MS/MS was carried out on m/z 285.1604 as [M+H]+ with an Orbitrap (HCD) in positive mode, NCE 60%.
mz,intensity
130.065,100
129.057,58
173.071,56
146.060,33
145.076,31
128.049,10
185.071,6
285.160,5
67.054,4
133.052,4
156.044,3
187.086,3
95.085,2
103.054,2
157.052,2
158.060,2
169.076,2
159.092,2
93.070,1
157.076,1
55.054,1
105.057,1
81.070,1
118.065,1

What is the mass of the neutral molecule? 284.1525
Proposed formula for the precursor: C17H21N2O2+
Which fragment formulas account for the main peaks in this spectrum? 185.071 C11H9N2O+; 173.071 C10H9N2O+; 156.044 C10H6NO+; 145.076 C9H9N2+; 130.065 C9H8N+; 129.057 C9H7N+; 128.049 C9H6N+; 67.054 C5H7+
What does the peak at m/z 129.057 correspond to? C9H7N+
Seeing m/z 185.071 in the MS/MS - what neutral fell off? C6H12O
Molecular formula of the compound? C17H20N2O2
What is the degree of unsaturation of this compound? 9
Present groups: amide, alcohol, benzene ring, pyridine
Which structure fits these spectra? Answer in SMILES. C1CCC(CO)(CNC(=O)c2ccnc3ccccc23)C1
